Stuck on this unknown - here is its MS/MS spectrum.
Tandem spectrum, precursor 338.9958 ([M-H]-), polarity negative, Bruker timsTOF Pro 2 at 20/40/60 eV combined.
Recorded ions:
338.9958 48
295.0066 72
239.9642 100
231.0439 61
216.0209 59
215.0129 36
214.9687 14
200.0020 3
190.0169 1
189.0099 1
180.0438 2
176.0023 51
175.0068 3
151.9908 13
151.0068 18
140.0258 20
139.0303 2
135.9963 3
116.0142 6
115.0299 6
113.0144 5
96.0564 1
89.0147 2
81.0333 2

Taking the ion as [M-H]-, the neutral mass is 338.9958 + 1.0073 = 340.0031 Da.
130 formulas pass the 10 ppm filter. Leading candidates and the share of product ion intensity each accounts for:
C11H9N4O5PS -0.1 ppm, 100%
C9H11F2N4O2PS2 +0.5 ppm, 100%
C12H9ClN4O4S -0.7 ppm, 100%
C10H5FN6O5S +1.4 ppm, 100%
C8H7F3N6O2S2 +2.0 ppm, 100%
Fragment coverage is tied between C12H9ClN4O4S and C11H9N4O5PS; the assignment is C12H9ClN4O4S (-0.7 ppm, RDBE 10).
Observed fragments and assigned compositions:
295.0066 C11H8ClN4O2S-, loss of carbon dioxide (CO2)
214.9687 C7H4ClN2O2S-, loss of C5H4N2O2
135.9963 C7H3ClN-, loss of C5H5N3O4S
Suggested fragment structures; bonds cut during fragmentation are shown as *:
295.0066 *c1cc(NS(=O)(=O)c2ccc(C#N)c(Cl)c2)nn1C
214.9687 *NS(=O)(=O)c1ccc(C#N)c(Cl)c1
135.9963 *c1ccc(C#N)c(Cl)c1
Confirmed: Cn1nc(NS(=O)(=O)c2ccc(C#N)c(Cl)c2)cc1C(=O)O (C12H9ClN4O4S).
